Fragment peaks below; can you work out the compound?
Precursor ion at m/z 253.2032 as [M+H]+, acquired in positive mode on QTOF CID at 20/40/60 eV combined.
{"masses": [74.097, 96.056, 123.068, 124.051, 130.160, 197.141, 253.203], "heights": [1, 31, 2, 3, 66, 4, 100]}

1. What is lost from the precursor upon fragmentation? C4H8 (butene) to 197.141
2. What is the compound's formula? C13H24N4O
3. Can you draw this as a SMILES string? CCCCN(CCCC)C(=O)Cc1nc(C)n[nH]1
